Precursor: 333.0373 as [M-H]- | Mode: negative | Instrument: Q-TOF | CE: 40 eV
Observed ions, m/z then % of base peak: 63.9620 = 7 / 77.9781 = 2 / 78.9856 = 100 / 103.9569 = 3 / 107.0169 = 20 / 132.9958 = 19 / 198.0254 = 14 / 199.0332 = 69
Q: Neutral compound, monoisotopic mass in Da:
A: 334.0446
Q: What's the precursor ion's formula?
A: C15H13N2O3S2-
Q: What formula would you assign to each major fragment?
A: 199.0332 C11H7N2S-; 132.9958 C4H5O3S-; 107.0169 C3H7O2S-; 78.9856 CH3O2S-; 63.9620 O2S-
Q: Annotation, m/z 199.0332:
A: C11H7N2S-
Q: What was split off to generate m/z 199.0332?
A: C4H6O3S
Q: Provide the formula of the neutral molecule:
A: C15H14N2O3S2
Q: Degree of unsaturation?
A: 10
Q: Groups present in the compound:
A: amide, sulfone, benzene ring, thiazole
Q: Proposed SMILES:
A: CCS(=O)(=O)CC(=O)Nc1nc2c(ccc3ccccc32)s1
